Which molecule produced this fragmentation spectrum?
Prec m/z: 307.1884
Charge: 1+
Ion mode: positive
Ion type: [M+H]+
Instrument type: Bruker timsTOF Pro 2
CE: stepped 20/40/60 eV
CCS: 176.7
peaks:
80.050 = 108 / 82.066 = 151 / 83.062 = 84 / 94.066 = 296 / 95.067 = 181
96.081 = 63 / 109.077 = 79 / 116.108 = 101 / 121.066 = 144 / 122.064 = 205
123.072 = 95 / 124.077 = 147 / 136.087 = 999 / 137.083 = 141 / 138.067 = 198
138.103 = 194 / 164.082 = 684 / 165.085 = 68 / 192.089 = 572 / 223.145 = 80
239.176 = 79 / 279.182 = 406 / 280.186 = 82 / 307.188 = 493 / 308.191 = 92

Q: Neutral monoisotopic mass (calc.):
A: 306.1804
Q: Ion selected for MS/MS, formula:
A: C14H23N6O2+
Q: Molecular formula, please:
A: C14H22N6O2
Q: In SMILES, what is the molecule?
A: CC1=C(C(=O)NCC2CCCOC2)C(C)n2nnnc2N1C
